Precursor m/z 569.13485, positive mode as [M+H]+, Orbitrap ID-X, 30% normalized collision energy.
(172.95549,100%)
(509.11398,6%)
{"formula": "C28H26Cl2N4O5", "smiles": "c1(Cl)cccc(Cl)c1C(=O)NC(Cc1ccc(-n2c(=O)c3cc(N(C)C)ccc3n(C)c2=O)cc1)C(=O)OC", "name": "Carotegrast methyl"}
